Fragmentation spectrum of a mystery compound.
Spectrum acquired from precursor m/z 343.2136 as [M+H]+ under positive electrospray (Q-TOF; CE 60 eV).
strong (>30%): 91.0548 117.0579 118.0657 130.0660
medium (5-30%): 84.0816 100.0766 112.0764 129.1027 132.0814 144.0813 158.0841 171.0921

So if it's [M+H]+, the molecule itself is 343.2136 - 1.0073 = 342.2063 Da.
Against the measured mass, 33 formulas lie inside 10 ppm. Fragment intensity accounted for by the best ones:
C19H26N4O2 +2.2 ppm, 100%
C12H23FN10O +6.7 ppm, 96%
C24H26N2 -9.6 ppm, 91%
Scoring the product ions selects C19H26N4O2 (mass error +2.2 ppm, RDBE 9).
Reading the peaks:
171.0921 C11H11N2+, loss of C8H16N2O2
144.0813 C10H10N+, loss of C9H17N3O2
132.0814 C9H10N+, loss of C10H17N3O2
130.0660 C9H8N+, loss of C10H19N3O2
118.0657 C8H8N+, loss of C11H19N3O2
117.0579 C8H7N+, loss of C11H20N3O2
112.0764 C6H10NO+, loss of C13H17N3O
91.0548 C7H7+, loss of C12H20N4O2; benzyl/tropylium
84.0816 C5H10N+, loss of C14H17N3O2; tetrahydropyridinium (piperidine type)
Note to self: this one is Cc1noc(C)c1CNc1ccccc1CN1CCCC(C(N)=O)C1, C19H26N4O2.
